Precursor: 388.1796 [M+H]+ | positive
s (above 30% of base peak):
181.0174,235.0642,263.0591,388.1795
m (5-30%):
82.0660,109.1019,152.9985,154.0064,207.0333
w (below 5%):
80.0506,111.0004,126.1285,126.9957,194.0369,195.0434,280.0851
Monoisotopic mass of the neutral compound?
387.1714
Formulas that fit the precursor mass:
C21H26ClN3O2 (+2.5 ppm), C27H21N3 (-3.2 ppm), C13H27F2N5O4S (-7.4 ppm), C17H22ClN9 (+9.4 ppm); 80 CHNOPSFCl formulas within 10 ppm
Identify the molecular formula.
C21H26ClN3O2
What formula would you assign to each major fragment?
263.0591 C13H12ClN2O2+; 235.0642 C12H12ClN2O+; 181.0174 C8H6ClN2O+
Can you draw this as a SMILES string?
O=C(NCC(C1CC1)C1CC1)C1CCN(c2noc3ccc(Cl)cc23)CC1
MS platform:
Bruker timsTOF Pro 2
Energy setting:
stepped 20/40/60 eV
Collision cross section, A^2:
197.6
